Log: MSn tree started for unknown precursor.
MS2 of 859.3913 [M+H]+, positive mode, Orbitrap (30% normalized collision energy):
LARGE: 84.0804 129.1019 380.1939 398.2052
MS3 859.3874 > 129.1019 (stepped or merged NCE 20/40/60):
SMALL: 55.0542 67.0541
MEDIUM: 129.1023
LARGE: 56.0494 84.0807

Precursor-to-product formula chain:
C33H55N12O15+ -(C27H42N10O14)-> C6H13N2O+
Q: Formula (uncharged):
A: C33H54N12O15
Q: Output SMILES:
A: CC(NC(=O)C1CCC(=O)N1)C(=O)NC(CCCCN)C(=O)NC(CO)C(=O)NC(CCC(N)=O)C(=O)NCC(=O)NCC(=O)NC(CO)C(=O)NC(CC(N)=O)C(=O)O
Q: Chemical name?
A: Nonathymulin
